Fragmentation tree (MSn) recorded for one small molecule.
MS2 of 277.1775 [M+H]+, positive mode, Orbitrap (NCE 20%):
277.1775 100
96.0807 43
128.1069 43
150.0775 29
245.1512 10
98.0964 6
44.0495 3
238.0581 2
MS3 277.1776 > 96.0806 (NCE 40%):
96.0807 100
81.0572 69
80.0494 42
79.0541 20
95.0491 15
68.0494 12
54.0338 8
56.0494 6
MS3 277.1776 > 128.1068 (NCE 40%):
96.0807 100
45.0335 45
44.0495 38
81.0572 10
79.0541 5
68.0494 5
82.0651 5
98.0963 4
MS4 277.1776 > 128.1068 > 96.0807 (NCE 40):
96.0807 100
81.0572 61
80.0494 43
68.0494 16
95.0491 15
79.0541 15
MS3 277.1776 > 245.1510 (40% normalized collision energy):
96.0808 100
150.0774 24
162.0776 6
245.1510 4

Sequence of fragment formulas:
C13H21N6O+ -(C7H11N5O)-> C6H10N+
C13H21N6O+ -(C6H7N5)-> C7H14NO+ -(CH4O)-> C6H10N+
C13H21N6O+ -(CH4O)-> C12H17N6+
Formula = C13H20N6O
Smiles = COCC1(CNc2cc(C)nc3ncnn23)CCCN1
